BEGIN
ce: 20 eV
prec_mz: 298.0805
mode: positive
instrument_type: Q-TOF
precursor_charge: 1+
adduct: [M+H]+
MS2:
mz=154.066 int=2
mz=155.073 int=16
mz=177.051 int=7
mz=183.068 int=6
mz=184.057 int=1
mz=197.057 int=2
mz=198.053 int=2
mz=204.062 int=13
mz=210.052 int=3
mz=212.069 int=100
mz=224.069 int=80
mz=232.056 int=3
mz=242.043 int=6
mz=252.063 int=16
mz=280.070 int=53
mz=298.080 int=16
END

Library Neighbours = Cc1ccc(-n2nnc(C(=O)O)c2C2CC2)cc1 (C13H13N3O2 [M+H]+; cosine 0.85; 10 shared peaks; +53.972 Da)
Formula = C13H10F3N3O2
Neutral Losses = H2O (water) to 280.070
Groups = carboxylic acid, benzene ring, trifluoromethyl
Smiles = O=C(O)c1nnn(-c2cccc(C(F)(F)F)c2)c1C1CC1
